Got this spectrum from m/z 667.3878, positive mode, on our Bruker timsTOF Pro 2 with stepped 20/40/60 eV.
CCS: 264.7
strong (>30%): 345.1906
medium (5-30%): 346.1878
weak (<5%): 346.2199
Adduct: [2M+Na]+
Neutral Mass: 322.2005
Formula: C16H26N4O3
